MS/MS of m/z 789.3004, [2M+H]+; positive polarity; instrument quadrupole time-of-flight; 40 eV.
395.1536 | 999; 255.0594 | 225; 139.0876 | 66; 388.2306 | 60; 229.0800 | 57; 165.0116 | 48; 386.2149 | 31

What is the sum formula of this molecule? C21H22N4O2S. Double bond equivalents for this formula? 13. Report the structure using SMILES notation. Cc1nn(Cc2ccccc2)c2sc(C(=O)N3CCCC4C(=O)NCC43)cc12.
